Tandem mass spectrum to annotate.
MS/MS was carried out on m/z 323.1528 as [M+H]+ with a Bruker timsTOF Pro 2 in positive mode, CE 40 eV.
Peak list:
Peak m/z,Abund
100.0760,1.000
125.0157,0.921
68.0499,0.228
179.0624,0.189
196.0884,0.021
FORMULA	C17H23ClN2O2
GROUPS	amide, methoxy, secondary amine, benzene ring, pyrrolidine, aryl chloride
SMILES	COC1CNC(C(=O)NCC2(c3ccccc3Cl)CCC2)C1
NAME	(2R,4S)-N-{[1-(2-chlorophenyl)cyclobutyl]methyl}-4-methoxypyrrolidine-2-carboxamide
